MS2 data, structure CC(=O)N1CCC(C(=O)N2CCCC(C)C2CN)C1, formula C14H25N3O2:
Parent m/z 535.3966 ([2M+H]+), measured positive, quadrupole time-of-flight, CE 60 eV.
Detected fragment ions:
strong (>30%): 251.1762 [C14H23N2O2+] 268.2027 [C14H26N3O2+]
medium (5-30%): 70.0655 [C4H8N+] 95.0848 [C7H11+] 98.0611 [C5H8NO+] 250.1935 [C14H24N3O+]
weak (<5%): 197.1662 [C11H21N2O+]
CCS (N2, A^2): 232.8
